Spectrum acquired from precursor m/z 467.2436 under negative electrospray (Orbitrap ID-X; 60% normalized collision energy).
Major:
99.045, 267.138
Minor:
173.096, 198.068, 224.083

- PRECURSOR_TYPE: [M-H]-
- Molecule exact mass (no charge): 468.2512
- Molecular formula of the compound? C28H36O6
- Peak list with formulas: 267.138 C18H19O2-, 173.096 C12H13O-, 99.045 C5H7O2-
- What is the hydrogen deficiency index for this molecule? 11
- Name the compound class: Diphenylmethanes
- What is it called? clinofibrate
- Elucidated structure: CCC(C)(Oc1ccc(C2(c3ccc(OC(C)(CC)C(=O)O)cc3)CCCCC2)cc1)C(=O)O
